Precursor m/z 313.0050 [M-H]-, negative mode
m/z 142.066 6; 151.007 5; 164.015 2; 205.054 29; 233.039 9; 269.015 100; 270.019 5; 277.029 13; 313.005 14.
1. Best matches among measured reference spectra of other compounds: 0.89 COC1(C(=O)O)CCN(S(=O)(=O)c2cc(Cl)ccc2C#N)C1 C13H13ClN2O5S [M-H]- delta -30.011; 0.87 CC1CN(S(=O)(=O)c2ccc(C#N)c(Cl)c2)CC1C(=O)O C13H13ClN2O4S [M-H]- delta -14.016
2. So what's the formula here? C12H11ClN2O4S
3. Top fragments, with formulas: 277.029 C12H9N2O4S-; 269.015 C11H10ClN2O2S-; 233.039 C11H9N2O2S-
4. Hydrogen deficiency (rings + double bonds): 8
5. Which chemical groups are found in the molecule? carboxylic acid; nitrile; sulfonamide; benzene ring; pyrrolidine; aryl chloride
6. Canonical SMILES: N#Cc1ccc(S(=O)(=O)N2CCC(C(=O)O)C2)c(Cl)c1
7. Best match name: 1-(2-chloro-4-cyanobenzenesulfonyl)pyrrolidine-3-carboxylic acid
8. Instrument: Bruker timsTOF Pro 2
9. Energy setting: 20 eV
10. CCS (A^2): 163.8
